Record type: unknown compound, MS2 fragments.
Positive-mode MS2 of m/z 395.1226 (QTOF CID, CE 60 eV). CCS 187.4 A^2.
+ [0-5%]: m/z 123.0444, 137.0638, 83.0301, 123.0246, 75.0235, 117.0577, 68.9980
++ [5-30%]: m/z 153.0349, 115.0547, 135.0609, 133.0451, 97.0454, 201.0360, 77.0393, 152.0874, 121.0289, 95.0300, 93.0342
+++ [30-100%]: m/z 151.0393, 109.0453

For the [M+H]+ case the neutral comes to 395.1226 - 1.0073 = 394.1153 Da.
Mass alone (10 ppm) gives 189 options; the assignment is C19H17F3N2O4, error +3.3 ppm, RDBE 11.
With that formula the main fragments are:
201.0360 C9H7F2O3+, loss of C10H11FN2O
153.0349 C8H6FO2+, loss of C11H12F2N2O2
151.0393 C8H7O3+, loss of C11H11F3N2O
135.0609 C9H8F+, loss of C10H10F2N2O4
133.0451 C9H6F+, loss of C10H12F2N2O4
115.0547 C9H7+, loss of C10H11F3N2O4
109.0453 C7H6F+, loss of C12H12F2N2O4; fluorobenzyl
Portions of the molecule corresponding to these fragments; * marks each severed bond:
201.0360 *Cc1cc2c(cc1OC(F)F)OCO2
151.0393 *Cc1cc2c(cc1O*)OCO2
135.0609 *C1CC1c1cccc(F)c1
133.0451 *C1CC1c1cccc(F)c1
Formula C19H17F3N2O4 - structure O=C(NCc1cc2c(cc1OC(F)F)OCO2)NC1CC1c1cccc(F)c1.
